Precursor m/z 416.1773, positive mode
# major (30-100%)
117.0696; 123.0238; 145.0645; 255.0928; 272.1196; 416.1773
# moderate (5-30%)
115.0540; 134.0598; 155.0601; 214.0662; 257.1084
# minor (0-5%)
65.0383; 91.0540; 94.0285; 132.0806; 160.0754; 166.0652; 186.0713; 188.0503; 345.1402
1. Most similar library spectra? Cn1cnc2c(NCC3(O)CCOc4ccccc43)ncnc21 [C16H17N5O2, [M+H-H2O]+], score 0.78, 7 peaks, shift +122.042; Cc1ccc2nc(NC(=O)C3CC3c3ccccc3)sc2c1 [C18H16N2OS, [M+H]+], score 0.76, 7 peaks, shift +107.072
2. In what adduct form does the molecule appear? [M+H]+
3. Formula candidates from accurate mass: C17H24ClF2N7O (+0.3 ppm), C25H22FN3O2 (+1.0 ppm), C19H28Cl2FN5 (-1.3 ppm), C16H28ClF6NO2 (-3.0 ppm), C15H28F2N3O6P (+4.0 ppm); 63 CHNOPSFCl formulas within 5 ppm
4. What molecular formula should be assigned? C25H22FN3O2
5. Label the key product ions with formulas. 272.1196 C15H15FN3O+; 255.0928 C15H12FN2O+; 214.0662 C13H9FNO+; 155.0601 C10H7N2+; 145.0645 C10H9O+; 123.0238 C7H4FO+; 117.0696 C9H9+; 115.0540 C9H7+
6. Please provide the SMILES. CC(=NNC(=O)C1CC1c1ccccc1)c1cccc(NC(=O)c2ccccc2F)c1
7. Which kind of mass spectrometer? Orbitrap ID-X
8. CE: merged NCE 20/30/60
